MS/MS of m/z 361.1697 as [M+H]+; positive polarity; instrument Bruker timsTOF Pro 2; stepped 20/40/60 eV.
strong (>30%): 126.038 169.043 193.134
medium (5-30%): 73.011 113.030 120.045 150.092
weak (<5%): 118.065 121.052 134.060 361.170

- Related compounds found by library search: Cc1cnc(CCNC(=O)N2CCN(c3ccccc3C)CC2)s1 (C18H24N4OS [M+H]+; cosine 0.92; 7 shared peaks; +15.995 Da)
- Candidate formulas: C18H24N4O2S (+1.2 ppm), C17H29ClN2O2S (-3.9 ppm), C25H25Cl (-5.7 ppm); 74 CHNOPSFCl formulas within 10 ppm
- Formula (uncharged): C18H24N4O2S
- SMILES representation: c1ccc(OC)c(N2CCN(C(=O)NCCc3ncc(C)s3)CC2)c1
- Identity: 4-(2-methoxyphenyl)-N-[2-(5-methyl-1,3-thiazol-2-yl)ethyl]piperazine-1-carboxamide
